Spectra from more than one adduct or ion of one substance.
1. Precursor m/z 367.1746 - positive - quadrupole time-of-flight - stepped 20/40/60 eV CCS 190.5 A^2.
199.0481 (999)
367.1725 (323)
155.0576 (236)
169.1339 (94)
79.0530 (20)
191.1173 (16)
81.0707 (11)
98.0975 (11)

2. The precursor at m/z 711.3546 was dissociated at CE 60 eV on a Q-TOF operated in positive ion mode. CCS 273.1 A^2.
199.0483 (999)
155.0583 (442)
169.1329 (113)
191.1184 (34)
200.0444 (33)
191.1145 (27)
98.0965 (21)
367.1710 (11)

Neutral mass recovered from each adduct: 344.1854 from 367.1746 as [M+Na]+, 344.1827 from 711.3546 as [2M+Na]+.
Question: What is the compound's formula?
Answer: C18H24N4O3
Question: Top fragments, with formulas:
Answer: from the [2M+Na]+ precursor, 199.0483 C9H8N2NaO2+; 191.1184 C11H15N2O+; 169.1329 C9H17N2O+; 155.0583 C8H8N2Na+
Question: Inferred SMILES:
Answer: CCNC(=O)NC1CCC(OC(=O)c2cn3ccc(C)cc3n2)CC1
Question: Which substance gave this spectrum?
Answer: 4-[(ethylcarbamoyl)amino]cyclohexyl 7-methylimidazo[1,2-a]pyridine-2-carboxylate
